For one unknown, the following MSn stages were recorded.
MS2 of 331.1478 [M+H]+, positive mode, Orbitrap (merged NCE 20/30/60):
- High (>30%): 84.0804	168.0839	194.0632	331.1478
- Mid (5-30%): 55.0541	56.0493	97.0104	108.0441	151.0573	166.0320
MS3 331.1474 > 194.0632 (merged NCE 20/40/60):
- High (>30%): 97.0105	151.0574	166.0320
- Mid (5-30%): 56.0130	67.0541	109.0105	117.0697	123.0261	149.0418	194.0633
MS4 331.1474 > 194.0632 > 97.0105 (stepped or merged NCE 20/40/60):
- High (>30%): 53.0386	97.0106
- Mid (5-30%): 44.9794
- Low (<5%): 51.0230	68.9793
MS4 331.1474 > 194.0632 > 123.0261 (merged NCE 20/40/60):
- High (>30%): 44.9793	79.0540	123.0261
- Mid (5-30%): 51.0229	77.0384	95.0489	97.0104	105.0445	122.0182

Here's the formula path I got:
C18H23N2O2S+ -(C8H11NO)-> C10H12NOS+ -(C5H7NO)-> C5H5S+
C18H23N2O2S+ -(C8H11NO)-> C10H12NOS+ -(C3H5NO)-> C7H7S+
{"formula": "C18H22N2O2S", "smiles": "CCOc1ccc(NC(=O)N2CCC(c3cccs3)CC2)cc1"}
